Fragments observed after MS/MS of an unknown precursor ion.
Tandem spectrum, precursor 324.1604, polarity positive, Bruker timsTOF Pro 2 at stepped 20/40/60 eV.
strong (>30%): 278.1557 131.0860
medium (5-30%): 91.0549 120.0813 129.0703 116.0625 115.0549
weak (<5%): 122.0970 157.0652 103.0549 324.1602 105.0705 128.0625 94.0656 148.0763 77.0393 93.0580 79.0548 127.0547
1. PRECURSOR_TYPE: [M+H]+
2. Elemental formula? C20H21NO3
3. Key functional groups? carboxylic acid; amide; benzene ring
4. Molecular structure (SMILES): c12ccc(CC(=O)Nc3cccc(C(C)C(=O)O)c3)cc1CCC2
